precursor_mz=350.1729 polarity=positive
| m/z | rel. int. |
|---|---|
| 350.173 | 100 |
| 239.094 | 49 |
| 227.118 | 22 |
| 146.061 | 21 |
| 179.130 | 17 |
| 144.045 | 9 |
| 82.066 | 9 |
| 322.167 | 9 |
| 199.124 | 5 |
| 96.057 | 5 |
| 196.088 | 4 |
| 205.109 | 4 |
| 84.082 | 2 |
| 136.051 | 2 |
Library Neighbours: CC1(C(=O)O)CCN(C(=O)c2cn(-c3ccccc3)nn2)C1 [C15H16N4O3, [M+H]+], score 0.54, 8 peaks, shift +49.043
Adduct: [M+H]+
Neutral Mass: 349.1651
Candidate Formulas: C18H19N7O (+1.5 ppm), C10H23N9O3S (+3.3 ppm), C17H26F3NOS (-8.9 ppm), C12H23F4N3O4 (+9.0 ppm); 50 CHNOPSFCl formulas within 10 ppm
Formula: C18H19N7O
Precursor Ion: C18H20N7O+
Smiles: C1CN(C(=O)c2cn(-c3ccccc3)nn2)CCC1Nc1cccnn1
Instrument: Bruker timsTOF Pro 2
Collision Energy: 20 eV
Ccs: 185.7
